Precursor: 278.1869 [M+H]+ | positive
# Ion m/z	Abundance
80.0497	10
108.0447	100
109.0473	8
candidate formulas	C8H23N9S (-0.3 ppm), C15H23N3O2 (+2.2 ppm), C14H28ClNO2 (-4.4 ppm), C10H24ClN7 (+5.2 ppm), C8H20FN9O (+7.7 ppm); 7 CHNOPSFCl formulas within 10 ppm
formula	C15H23N3O2
precursor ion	C15H24N3O2+
fragments	108.0447 C6H6NO+, 80.0497 C5H6N+
smiles	Cn1cccc1C(=O)N1CCN(C2CCCC2O)CC1
instrument	Bruker timsTOF Pro 2
collision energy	40 eV
ccs	168.3
